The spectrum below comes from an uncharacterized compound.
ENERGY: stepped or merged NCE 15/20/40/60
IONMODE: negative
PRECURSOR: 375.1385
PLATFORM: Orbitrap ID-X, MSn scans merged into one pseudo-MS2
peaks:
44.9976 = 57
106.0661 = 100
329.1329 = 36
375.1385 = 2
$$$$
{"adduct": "[M+HCOO]-", "neutral_mass": "330.1402", "precursor_ion": "C19H23N2O4S-", "fragments": "329.1329 C18H21N2O2S-; 106.0661 C7H8N-", "neutral_losses": "CH2O2 (formic acid from the adduct) to 329.1329", "formula": "C18H22N2O2S", "rdbe": "9", "groups": "urea, benzene ring, thiophene", "smiles": "Cc1ccccc1NC(=O)NCC1(c2cccs2)CCOCC1"}
